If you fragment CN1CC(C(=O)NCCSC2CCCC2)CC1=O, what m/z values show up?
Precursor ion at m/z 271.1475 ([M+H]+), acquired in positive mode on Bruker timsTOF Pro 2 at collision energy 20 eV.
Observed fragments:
mz 203.0855 abund 100 C8H15N2O2S+, mz 126.0554 abund 78 C6H8NO2+, mz 129.0737 abund 63 C7H13S+, mz 169.0976 abund 48 C8H13N2O2+, mz 271.1477 abund 39 C13H23N2O2S+, mz 160.0431 abund 30 C6H10NO2S+, mz 205.0826 abund 8, mz 228.1058 abund 6 C11H18NO2S+, mz 98.0606 abund 6 C5H8NO+, mz 69.0698 abund 4 C5H9+, mz 61.0105 abund 2 C2H5S+
